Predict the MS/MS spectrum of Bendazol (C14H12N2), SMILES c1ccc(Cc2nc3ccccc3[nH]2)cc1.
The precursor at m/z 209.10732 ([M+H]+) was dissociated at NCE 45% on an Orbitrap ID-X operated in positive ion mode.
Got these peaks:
above 30% of base peak: [91.05404 [C7H7+]	131.06021 [C8H7N2+]	209.10730 [C14H13N2+]]
5-30%: [104.04927]
